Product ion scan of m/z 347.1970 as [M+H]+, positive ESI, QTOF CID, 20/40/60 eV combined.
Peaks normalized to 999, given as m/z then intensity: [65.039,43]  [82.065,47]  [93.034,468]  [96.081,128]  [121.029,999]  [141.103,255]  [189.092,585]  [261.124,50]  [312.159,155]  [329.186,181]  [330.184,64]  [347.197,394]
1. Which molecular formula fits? C19H26N2O4
2. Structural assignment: C1CN(C(=O)c2cccc(OC3CCCC3)c2)CC(O)(CC(N)=O)C1
3. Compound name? 2-{1-[3-(cyclopentyloxy)benzoyl]-3-hydroxypiperidin-3-yl}acetamide
